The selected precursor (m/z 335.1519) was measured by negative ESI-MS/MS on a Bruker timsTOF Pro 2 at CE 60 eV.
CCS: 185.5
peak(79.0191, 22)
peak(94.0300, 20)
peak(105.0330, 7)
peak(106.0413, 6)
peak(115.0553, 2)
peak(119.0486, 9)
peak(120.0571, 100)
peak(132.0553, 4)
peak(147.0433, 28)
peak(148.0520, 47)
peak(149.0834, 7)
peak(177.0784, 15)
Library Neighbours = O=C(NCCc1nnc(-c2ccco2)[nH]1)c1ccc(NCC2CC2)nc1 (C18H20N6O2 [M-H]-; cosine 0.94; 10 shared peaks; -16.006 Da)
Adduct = [M-H]-
Formula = C19H20N4O2
Fragments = 148.0520 C7H6N3O-; 120.0571 C6H6N3-; 79.0191 C5H3O-
Smiles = n1nc(-c2ccco2)[nH]c1CCNC(=O)C1CC1c1ccccc1C
